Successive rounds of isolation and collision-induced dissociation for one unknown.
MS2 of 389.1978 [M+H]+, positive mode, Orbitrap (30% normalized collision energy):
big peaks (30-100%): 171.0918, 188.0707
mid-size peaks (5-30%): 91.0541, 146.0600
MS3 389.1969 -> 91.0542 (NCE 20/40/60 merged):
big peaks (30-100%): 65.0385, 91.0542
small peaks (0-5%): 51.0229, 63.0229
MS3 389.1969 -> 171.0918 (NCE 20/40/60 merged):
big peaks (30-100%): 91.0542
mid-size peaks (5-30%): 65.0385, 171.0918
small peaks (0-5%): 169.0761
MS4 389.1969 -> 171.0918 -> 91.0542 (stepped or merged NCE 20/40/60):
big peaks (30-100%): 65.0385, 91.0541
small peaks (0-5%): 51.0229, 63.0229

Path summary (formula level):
C23H25N4O2+ -(C16H18N4O2)-> C7H7+
C23H25N4O2+ -(C12H14N2O2)-> C11H11N2+ -(C4H4N2)-> C7H7+
1. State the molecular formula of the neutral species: C23H24N4O2
2. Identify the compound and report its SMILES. CC(=O)N1CCc2cc(C(=O)N(C)Cc3nccn3Cc3ccccc3)ccc21
